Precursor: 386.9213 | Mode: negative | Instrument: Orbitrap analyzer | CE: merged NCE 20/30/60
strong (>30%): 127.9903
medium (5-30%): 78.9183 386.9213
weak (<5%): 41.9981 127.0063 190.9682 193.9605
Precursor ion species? [M-H]-
Proposed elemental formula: C13H10BrClN2O3S
Q: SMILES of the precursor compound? c1(Br)ccc(CC(=O)NS(=O)(=O)c2ccc(Cl)cn2)cc1
